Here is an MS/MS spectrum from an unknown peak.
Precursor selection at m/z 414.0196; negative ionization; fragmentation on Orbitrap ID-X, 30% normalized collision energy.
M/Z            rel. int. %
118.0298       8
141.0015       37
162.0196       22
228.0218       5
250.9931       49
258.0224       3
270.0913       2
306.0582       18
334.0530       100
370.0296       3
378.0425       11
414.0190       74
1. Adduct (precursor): [M-H]-
2. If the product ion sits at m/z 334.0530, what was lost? CHClO2
3. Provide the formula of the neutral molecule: C20H14ClNO5S
4. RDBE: 14
5. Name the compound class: Anilides
6. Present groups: carboxylic acid; amide; benzene ring; aryl chloride
7. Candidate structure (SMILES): O=C(Nc1ccccc1C(=O)O)c1cc(S(=O)(=O)c2ccccc2)ccc1Cl
